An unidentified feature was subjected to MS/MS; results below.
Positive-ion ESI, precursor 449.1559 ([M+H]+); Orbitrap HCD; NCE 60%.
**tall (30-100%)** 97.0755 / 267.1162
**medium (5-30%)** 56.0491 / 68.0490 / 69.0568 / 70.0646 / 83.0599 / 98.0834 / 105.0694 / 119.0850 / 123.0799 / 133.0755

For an [M+H]+ ion, the uncharged species has mass 449.1559 - 1.0073 = 448.1486 Da.
133 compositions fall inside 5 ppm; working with C20H22F2N6O2S (-1.5 ppm; RDBE 12).
Given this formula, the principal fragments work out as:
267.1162 C13H19N2O2S+, loss of C7H4F2N4
105.0694 C8H9+, loss of C12H14F2N6O2S
98.0834 C5H10N2+, loss of C15H13F2N4O2S
97.0755 C5H9N2+, loss of C15H14F2N4O2S
83.0599 C4H7N2+, loss of C16H16F2N4O2S
70.0646 C4H8N+, loss of C16H15F2N5O2S
69.0568 C4H7N+, loss of C16H16F2N5O2S
68.0490 C4H6N+, loss of C16H17F2N5O2S
56.0491 C3H6N+, loss of C17H17F2N5O2S
These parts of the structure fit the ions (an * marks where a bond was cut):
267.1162 *CN1CCN(S(=O)(=O)c2ccc(C)cc2C)CC1
105.0694 *c1ccc(C)cc1C
98.0834 *CN1CCN(*)CC1
97.0755 *CN1CCN(*)CC1
Confirmed: Cc1ccc(S(=O)(=O)N2CCN(Cc3nnnn3-c3ccc(F)c(F)c3)CC2)c(C)c1 (C20H22F2N6O2S).
